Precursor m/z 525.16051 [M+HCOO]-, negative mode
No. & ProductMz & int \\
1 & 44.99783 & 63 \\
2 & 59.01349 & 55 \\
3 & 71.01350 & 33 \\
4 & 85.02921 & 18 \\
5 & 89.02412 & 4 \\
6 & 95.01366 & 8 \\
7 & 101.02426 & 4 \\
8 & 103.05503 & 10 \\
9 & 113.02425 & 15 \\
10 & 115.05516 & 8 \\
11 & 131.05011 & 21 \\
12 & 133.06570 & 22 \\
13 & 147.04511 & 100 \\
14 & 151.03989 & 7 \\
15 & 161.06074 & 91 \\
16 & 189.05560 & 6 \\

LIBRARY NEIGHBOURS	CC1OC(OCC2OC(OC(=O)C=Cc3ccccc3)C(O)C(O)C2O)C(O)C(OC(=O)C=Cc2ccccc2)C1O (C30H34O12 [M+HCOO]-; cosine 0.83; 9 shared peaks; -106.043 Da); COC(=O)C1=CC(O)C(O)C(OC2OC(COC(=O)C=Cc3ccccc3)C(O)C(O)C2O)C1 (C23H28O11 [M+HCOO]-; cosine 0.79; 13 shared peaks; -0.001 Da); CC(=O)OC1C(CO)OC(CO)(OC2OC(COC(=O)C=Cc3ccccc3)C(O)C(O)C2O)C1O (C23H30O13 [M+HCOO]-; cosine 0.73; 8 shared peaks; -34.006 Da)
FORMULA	C23H28O11
FRAGMENTS	161.06074 C10H9O2-; 147.04511 C9H7O2-; 44.99783 CHO2-
CLASS	Lipids and lipid-like molecules > Fatty Acyls > Fatty acyl glycosides
GROUPS	ester; alcohol; methoxy; glycoside; benzene ring
SMILES	C(O)C1OC(OC2CC(C(=O)OC)=CC(O)C2O)C(OC(=O)C=Cc2ccccc2)C(O)C1O
INSTRUMENT	Orbitrap ID-X
COLLISION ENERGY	NCE 60%
